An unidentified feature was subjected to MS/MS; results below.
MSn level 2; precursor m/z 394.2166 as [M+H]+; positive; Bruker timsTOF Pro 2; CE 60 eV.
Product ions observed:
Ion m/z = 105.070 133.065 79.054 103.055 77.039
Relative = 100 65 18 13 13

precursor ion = C20H32N3O3S+
fragments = 133.065 C9H9O+; 105.070 C8H9+; 79.054 C6H7+
formula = C20H31N3O3S
rdbe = 7
groups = amide, sulfonamide, benzene ring, piperazine
smiles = Cc1ccc(C(=O)N2CCN(S(=O)(=O)N(C)C3CCCCC3)CC2)c(C)c1
